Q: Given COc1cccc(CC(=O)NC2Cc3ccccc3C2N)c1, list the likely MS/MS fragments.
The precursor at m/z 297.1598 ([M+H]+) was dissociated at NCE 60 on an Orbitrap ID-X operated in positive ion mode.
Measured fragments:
above 30% of base peak: 121.0645 [C8H9O+]	132.0805 [C9H10N+]
5-30%: 91.0539 [C7H7+]	115.0539 [C9H7+]	117.0570 [C8H7N+]
below 5%: 95.0489 [C6H7O+]	130.0649 [C9H8N+]
